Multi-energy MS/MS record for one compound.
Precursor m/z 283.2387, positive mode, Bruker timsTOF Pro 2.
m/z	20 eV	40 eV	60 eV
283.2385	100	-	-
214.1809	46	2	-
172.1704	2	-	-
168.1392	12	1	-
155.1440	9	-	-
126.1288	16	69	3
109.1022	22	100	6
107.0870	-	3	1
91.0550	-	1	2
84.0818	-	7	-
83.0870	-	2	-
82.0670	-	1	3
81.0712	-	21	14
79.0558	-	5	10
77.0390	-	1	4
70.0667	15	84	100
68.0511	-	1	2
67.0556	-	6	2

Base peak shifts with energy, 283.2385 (C16H31N2O2+) first, then 70.0667 (C4H8N+) at the top of the ramp.
{"adduct": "[M+H]+", "formula": "C16H30N2O2", "smiles": "N(C(=O)CC1CCCN1)C1CC(OCC)C1(CC)CC", "name": "N-(3-ethoxy-2,2-diethylcyclobutyl)-2-(pyrrolidin-2-yl)acetamide"}
